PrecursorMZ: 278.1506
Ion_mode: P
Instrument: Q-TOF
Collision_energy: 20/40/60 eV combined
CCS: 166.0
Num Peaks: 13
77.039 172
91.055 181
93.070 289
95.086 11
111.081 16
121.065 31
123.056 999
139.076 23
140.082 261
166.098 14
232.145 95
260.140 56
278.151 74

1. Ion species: [M+H]+
2. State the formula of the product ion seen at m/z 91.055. C7H7+
3. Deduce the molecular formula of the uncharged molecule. C14H19N3O3
4. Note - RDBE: 7
5. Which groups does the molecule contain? carboxylic acid; amide; pyrazole
6. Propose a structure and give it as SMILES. Cc1n[nH]c(C(=O)NC2CC3CC(C(=O)O)CC32)c1C
7. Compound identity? rac-(1R,5R,6S)-6-(3,4-dimethyl-1H-pyrazole-5-amido)bicyclo[3.2.0]heptane-3-carboxylic acid
